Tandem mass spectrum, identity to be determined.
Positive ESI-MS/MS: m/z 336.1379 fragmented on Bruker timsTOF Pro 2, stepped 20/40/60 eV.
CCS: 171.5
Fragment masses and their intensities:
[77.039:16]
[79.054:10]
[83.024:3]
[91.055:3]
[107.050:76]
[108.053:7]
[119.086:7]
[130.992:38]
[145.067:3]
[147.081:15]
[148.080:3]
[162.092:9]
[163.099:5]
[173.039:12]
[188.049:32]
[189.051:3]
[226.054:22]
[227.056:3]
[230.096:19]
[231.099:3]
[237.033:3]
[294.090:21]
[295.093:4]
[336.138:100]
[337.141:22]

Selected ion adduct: [M+H]+
Mass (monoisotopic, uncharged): 335.1304
Elemental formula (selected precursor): C16H22N3O3S+
Major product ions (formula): 226.054 C10H12NO3S+, 130.992 C3H3N2O2S+, 107.050 C7H7O+
Determine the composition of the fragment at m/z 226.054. C10H12NO3S+
Neutral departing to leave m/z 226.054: C6H10N2
Are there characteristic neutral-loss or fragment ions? 91.055 = benzyl/tropylium; 77.039 = phenyl
Molecular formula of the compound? C16H21N3O3S
Groups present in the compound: sulfonamide; benzene ring; pyrazole
Structure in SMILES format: CC1CN(S(=O)(=O)c2cnn(C(C)C)c2)Cc2ccccc2O1
Substance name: 2-methyl-4-{[1-(propan-2-yl)-1H-pyrazol-4-yl]sulfonyl}-2,3,4,5-tetrahydro-1,4-benzoxazepine
